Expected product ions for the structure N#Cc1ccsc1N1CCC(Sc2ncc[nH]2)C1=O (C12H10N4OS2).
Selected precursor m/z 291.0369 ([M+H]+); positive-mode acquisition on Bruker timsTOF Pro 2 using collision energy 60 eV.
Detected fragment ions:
100.010/1.00 [C3H4N2S+]  135.003/0.72 [C6H3N2S+]  101.017/0.63 [C3H5N2S+]  110.007/0.36 [C5H4NS+]  137.018/0.27 [C6H5N2S+]  136.022/0.17 [C7H6NS+]  163.034/0.13 [C8H7N2S+]  129.046/0.13  130.053/0.12  107.991/0.11 [C5H2NS+]  74.006/0.10  122.006/0.10 [C6H4NS+]  127.033/0.10 [C5H7N2S+]  72.999/0.09  123.005/0.08  149.989/0.05 [C6H2N2OS+]
